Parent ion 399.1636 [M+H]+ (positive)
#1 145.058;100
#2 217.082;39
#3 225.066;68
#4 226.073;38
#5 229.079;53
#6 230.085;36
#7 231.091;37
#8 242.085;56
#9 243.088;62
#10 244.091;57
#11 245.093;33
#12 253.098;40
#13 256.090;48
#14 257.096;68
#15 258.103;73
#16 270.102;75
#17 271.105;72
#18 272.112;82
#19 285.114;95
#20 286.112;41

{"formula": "C21H20F2N4O2", "rdbe": "13", "smiles": "CCN1CC(=Cc2cn(C)nc2C(F)F)c2nc3ccccc3c(C(=O)O)c2C1", "instrument": "Bruker timsTOF Pro 2", "collision_energy": "60 eV", "ccs": "193.7"}
